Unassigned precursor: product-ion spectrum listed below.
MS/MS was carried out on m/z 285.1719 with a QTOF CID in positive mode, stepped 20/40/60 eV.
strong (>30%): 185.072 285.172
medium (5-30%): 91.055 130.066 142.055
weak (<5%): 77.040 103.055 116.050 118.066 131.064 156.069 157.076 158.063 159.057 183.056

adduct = [M+H]+
formula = C16H20N4O
smiles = Cc1ccccc1-n1cc(C(=O)N(C)C2CCNC2)cn1
name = N-methyl-1-(2-methylphenyl)-N-(pyrrolidin-3-yl)-1H-pyrazole-4-carboxamide
